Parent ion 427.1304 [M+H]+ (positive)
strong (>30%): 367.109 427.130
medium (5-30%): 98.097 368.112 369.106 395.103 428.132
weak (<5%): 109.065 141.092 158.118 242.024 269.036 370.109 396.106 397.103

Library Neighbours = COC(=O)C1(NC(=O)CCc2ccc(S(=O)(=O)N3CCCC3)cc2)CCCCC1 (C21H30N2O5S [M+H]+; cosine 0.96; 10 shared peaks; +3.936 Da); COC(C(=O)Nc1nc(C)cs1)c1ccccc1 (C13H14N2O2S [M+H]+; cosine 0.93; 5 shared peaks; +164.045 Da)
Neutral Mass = 426.1225
Formula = C20H21F3N2O3S
Neutral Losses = CH4O (methanol) to 395.103
Smiles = COC(=O)C1(NC(=O)Cc2csc(-c3ccc(C(F)(F)F)cc3)n2)CCCCC1
Instrument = Bruker timsTOF Pro 2
Collision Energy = 20 eV
Ccs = 199.4
